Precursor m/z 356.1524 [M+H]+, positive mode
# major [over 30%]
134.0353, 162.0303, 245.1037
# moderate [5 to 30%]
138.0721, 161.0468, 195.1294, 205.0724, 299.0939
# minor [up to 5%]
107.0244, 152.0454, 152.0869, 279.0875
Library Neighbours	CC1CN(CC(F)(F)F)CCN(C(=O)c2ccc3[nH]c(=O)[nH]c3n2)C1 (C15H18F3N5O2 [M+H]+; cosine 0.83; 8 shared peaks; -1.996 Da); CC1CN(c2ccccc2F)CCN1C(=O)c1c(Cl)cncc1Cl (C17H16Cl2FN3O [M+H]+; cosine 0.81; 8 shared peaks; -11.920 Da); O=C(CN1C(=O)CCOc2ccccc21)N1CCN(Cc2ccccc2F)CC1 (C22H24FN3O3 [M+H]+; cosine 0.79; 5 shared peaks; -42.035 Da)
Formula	C18H18FN5O2
Rdbe	12
Smiles	c1(C(=O)N2CCN(c3ccccc3F)C(C)C2)ccc2[nH]c(=O)[nH]c2n1
Name	5-[4-(2-fluorophenyl)-3-methylpiperazine-1-carbonyl]-1H,2H,3H-imidazo[4,5-b]pyridin-2-one
Instrument	Bruker timsTOF Pro 2
Collision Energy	40 eV
Ccs	187.4
